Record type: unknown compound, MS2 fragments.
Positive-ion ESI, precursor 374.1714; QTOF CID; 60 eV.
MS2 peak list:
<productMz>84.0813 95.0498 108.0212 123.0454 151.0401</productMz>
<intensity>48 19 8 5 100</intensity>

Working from [M+H]+: M = 374.1714 - 1.0073 = 373.1641 Da.
Entry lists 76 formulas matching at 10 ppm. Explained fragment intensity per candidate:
C12H23N9O3S -0.9 ppm, 100%
C19H23N3O5 +0.9 ppm, 100%
C16H24FN3O6 -2.1 ppm, 100%
C14H24ClN7O3 +3.2 ppm, 100%
C17H28NO6P -3.5 ppm, 100%
Rather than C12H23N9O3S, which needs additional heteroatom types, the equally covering C19H23N3O5 is selected (+0.9 ppm, RDBE 10).
Main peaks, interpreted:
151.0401 C8H7O3+, loss of C11H17N3O2
123.0454 C7H7O2+, loss of C12H17N3O3
95.0498 C6H7O+, loss of C13H17N3O4
84.0813 C5H10N+, loss of C14H14N2O5; tetrahydropyridinium (piperidine type)
Candidate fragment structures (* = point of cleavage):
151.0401 *C(=O)c1ccc(OC)cc1O
123.0454 *c1ccc(OC)cc1O
95.0498 *c1ccc(*)c(O)c1
84.0813 *C1CCCCN1*
The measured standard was 5-methoxy-2-(2-{5-[(2R)-oxolan-2-yl]-1,3,4-oxadiazol-2-yl}piperidine-1-carbonyl)phenol (C19H23N3O5), SMILES COc1ccc(C(=O)N2CCCCC2c2nnc(C3CCCO3)o2)c(O)c1.
